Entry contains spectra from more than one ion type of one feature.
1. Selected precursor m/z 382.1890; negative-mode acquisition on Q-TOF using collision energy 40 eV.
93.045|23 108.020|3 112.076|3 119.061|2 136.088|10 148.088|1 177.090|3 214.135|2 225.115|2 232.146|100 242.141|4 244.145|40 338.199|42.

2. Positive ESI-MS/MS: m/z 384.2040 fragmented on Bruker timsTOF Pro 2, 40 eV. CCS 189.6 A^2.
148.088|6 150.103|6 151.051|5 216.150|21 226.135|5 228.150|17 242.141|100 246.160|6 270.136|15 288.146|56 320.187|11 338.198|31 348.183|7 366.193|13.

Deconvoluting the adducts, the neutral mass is 383.1963 from 382.1890 as [M-H]-, 383.1967 from 384.2040 as [M+H]+.
Formula: C20H25N5O3
Fragments: from the [M-H]- precursor, 338.199 C19H24N5O-; 244.145 C14H18N3O-; 232.146 C13H18N3O-; 136.088 C7H10N3-; 93.045 C5H5N2-
Smiles: O=C(O)c1cccc(N2CCCC(c3n[nH]cc3NC(=O)C3CCCC3)C2)n1
Name: 6-[3-(4-cyclopentaneamido-1H-pyrazol-3-yl)piperidin-1-yl]pyridine-2-carboxylic acid
